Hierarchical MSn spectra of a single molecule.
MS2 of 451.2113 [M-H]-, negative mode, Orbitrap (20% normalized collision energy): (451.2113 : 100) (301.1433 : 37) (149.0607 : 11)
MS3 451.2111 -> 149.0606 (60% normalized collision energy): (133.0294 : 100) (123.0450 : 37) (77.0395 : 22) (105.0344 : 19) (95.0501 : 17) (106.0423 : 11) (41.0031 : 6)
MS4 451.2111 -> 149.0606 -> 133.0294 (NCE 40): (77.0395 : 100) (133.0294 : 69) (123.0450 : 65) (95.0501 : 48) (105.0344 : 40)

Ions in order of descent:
C27H31O6- -(C18H22O4)-> C9H9O2- -(CH4)-> C8H5O2-
Based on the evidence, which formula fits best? C27H32O6
Can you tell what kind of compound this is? Flavonoids / Flavans
Report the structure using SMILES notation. C=C(C)C(CC=C(C)C)Cc1c(O)cc(OC)c2c1OC(c1ccc(O)cc1OC)CC2=O
Structure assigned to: (2S)-2'-methoxykurarinone
